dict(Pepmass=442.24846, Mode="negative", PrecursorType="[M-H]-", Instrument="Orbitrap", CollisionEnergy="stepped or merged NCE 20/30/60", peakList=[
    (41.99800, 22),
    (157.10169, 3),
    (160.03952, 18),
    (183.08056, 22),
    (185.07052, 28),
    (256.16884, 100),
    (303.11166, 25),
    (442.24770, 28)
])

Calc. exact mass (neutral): 443.2573. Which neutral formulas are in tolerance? C28H33N3O2 (-3.5 ppm), C18H36F3N5O2S (+3.5 ppm), C23H39ClFN3S (+4.5 ppm); 40 CHNOPSFCl formulas within 5 ppm. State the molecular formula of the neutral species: C28H33N3O2. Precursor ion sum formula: C28H32N3O2-. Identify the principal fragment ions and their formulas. 303.11166 C19H15N2O2-, 256.16884 C17H22NO-, 185.07052 C11H9N2O-, 183.08056 C13H11O-, 160.03952 C9H6NO2-, 157.10169 C12H13-, 41.99800 CNO-. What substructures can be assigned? amide, lactam, benzene ring, indole. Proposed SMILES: CCCCN1C(=O)c2ccccc2C(C(=O)NCCc2c[nH]c3ccccc23)C12CCCC2. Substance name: EiM08-30567.
